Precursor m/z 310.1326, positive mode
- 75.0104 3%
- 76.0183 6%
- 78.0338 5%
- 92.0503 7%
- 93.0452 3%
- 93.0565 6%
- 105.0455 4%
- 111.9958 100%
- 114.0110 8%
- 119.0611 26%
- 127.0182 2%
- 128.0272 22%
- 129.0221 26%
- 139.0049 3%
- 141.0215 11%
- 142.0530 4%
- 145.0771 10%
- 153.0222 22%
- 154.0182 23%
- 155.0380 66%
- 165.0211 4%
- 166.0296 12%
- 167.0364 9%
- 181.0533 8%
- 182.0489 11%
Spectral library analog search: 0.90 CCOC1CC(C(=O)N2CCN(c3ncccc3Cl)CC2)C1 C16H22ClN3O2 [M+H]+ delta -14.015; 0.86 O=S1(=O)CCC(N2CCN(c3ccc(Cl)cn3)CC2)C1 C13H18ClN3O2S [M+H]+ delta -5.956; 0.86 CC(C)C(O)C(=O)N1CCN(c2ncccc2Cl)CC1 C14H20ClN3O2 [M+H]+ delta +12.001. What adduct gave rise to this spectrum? [M+H]+. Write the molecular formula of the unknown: C15H20ClN3O2. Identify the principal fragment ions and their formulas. 155.0380 C7H8ClN2+; 153.0222 C7H6ClN2+; 129.0221 C5H6ClN2+; 119.0611 C7H7N2+; 111.9958 C5H3ClN+. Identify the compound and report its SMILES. CC(O)(C(=O)N1CCN(c2ncccc2Cl)CC1)C1CC1. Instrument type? Bruker timsTOF Pro 2. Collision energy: 60 eV. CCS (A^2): 165.8.
